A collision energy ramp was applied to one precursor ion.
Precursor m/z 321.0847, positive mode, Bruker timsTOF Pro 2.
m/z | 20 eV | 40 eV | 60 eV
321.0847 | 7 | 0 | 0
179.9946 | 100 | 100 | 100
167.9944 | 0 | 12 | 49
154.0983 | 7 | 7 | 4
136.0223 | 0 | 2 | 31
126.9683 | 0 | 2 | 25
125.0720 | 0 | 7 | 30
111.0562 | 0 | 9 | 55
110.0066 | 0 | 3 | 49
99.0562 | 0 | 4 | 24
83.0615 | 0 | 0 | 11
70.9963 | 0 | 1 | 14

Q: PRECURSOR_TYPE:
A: [M+H]+
Q: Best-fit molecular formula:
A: C14H16N4OS2
Q: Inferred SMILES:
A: O=C1NCC2CN(Cc3cnc(-c4cccs4)s3)CCN12
